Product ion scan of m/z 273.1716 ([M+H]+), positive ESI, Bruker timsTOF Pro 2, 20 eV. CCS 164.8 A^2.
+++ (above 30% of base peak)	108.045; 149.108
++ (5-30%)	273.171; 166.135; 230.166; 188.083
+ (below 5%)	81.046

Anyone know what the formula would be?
C15H20N4O
SMILES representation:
C1CCCC1n1ccc(CNC(=O)c2cc[nH]c2C)n1
